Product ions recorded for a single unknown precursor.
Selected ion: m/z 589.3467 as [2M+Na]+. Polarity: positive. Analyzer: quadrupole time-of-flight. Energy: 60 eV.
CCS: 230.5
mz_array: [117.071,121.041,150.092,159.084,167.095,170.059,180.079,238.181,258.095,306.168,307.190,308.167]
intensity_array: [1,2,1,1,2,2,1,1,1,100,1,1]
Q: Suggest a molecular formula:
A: C15H25NO4
Q: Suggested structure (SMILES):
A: CCC(CC)(CNC(=O)C12CCCC1OCC2)C(=O)O
